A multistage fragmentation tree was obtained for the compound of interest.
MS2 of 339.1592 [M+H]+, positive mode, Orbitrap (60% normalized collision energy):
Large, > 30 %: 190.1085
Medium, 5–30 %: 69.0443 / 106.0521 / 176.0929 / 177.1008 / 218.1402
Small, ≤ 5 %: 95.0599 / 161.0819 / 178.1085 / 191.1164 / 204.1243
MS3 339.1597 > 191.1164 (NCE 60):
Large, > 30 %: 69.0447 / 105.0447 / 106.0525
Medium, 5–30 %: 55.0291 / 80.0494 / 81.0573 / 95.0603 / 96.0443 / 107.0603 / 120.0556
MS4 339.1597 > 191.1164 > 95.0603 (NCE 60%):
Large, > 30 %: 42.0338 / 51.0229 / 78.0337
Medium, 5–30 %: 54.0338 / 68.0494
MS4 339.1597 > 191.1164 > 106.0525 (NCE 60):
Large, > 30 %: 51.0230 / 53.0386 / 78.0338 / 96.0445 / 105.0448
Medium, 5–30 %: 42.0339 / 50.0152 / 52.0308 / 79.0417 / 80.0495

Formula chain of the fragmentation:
C14H23N6O2S+ -(C5H10NO2S)-> C9H13N5+
Proposed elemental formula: C14H22N6O2S. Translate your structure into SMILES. CCS(=O)(=O)N1CCN(c2nnc(-c3cccn3C)n2C)CC1.
